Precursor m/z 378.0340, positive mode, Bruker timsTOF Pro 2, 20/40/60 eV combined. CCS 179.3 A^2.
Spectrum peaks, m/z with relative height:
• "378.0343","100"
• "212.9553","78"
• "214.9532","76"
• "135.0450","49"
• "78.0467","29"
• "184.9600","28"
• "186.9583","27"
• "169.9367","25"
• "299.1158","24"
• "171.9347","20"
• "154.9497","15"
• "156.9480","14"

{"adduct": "[M+H]+", "formula": "C17H16BrNO4", "smiles": "COc1ccc(Br)c(C(=O)Nc2ccc3c(c2)OCCCO3)c1"}
